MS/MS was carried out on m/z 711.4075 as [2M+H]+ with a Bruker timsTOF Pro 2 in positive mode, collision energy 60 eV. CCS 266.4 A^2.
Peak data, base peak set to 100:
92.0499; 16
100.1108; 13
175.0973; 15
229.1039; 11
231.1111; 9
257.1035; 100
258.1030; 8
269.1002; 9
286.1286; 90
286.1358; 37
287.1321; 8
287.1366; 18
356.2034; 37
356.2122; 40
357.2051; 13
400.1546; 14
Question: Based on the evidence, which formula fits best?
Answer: C19H25N5O2
Question: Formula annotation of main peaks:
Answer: 286.1286 C14H16N5O2+, 257.1035 C13H13N4O2+, 92.0499 C6H6N+
Question: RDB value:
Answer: 10
Question: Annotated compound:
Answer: 5-oxo-1-(pentan-3-yl)-N-{1-[(pyridin-2-yl)methyl]-1H-pyrazol-4-yl}pyrrolidine-3-carboxamide
Question: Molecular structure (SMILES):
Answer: CCC(CC)N1CC(C(=O)Nc2cnn(Cc3ccccn3)c2)CC1=O
